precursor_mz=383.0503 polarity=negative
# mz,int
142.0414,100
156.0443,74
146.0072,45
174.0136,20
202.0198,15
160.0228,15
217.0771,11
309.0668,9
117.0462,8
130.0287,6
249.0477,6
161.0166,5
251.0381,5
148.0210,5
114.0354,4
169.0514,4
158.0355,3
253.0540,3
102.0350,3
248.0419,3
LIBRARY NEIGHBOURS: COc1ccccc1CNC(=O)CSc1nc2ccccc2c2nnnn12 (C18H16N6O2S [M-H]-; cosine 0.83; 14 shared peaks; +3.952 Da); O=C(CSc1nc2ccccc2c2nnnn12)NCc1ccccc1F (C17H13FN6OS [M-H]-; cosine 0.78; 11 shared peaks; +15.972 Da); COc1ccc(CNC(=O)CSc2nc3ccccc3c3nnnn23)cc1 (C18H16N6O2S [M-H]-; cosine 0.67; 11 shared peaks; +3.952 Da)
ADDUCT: [M-H]-
FORMULA: C17H13ClN6OS
FRAGMENTS: 202.0198 C8H4N5S-; 160.0228 C9H6NS-; 148.0210 C8H6NS-; 130.0287 C8H4NO-; 114.0354 C8H4N-
SMILES: O=C(CSc1nc2ccccc2c2nnnn12)NCc1ccccc1Cl
INSTRUMENT: Bruker timsTOF Pro 2
COLLISION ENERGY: 40 eV
CCS: 184.9
